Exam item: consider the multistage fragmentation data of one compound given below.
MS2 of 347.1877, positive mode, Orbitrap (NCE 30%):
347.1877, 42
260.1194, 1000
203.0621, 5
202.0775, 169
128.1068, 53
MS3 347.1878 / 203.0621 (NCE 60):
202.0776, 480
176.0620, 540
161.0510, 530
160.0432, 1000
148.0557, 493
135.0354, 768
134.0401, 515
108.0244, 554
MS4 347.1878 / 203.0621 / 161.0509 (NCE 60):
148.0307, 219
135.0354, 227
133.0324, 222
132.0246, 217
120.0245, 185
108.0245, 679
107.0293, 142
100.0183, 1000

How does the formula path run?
C18H24FN4O2+, minus C7H16N2O gives C11H8FN2O+, minus C2H2O gives C9H6FN2+
Q: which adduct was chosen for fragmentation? [M+H]+
Which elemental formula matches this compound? C18H23FN4O2
Give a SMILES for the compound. Cc1nc2cc(F)cc(C(=O)NC(C)CN3CCOCC3)c2nc1C
